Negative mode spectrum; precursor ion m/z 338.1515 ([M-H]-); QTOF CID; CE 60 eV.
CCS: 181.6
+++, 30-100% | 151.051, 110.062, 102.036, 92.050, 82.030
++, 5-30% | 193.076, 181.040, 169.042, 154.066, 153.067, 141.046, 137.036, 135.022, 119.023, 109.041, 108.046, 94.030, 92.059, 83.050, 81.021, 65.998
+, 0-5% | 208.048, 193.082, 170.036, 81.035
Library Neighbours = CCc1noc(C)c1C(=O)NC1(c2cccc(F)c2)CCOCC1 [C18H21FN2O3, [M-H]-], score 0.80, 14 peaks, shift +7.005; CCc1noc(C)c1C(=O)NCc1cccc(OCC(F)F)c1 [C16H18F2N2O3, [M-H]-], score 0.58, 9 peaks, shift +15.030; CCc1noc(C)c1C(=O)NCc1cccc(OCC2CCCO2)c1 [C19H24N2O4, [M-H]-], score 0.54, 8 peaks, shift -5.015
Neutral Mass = 339.1583
Formula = C19H21N3O3
Smiles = c1(C(=O)NC2(c3cccc(C#N)c3)CCOCC2)c(CC)noc1C
